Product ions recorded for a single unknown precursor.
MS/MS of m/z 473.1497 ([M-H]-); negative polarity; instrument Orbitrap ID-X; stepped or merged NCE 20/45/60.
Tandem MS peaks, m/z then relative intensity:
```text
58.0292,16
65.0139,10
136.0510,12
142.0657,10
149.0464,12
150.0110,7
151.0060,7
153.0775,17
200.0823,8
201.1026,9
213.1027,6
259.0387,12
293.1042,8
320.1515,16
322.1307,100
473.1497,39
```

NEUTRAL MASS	474.1571
PRECURSOR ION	C25H22ClN6O2-
FRAGMENTS	322.1307 C17H16N5O2-, 293.1042 C16H13N4O2-, 259.0387 C12H8ClN4O-, 213.1027 C13H13N2O-, 201.1026 C12H13N2O-, 149.0464 C6H5N4O-, 142.0657 C10H8N-, 58.0292 C2H4NO-
FORMULA	C25H23ClN6O2
RDBE	17
GROUPS	amide, benzene ring, indole, aryl chloride
NAME	4-[7-(4-CHLOROPHENYL)-8-OXO-7H,8H-[1,2,4]TRIAZOLO[4,3-A]PYRAZIN-3-YL]-N-[2-(1H-INDOL-3-YL)ETHYL]BUTANAMIDE
SMILES	O=C(CCCc1nnc2c(=O)n(-c3ccc(Cl)cc3)ccn12)NCCc1c[nH]c2ccccc12
